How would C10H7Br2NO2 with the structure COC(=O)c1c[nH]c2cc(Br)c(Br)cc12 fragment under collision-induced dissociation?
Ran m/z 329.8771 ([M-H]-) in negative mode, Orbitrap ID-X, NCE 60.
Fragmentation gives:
78.9183 100
270.8639 24
329.8777 3
297.8511 2
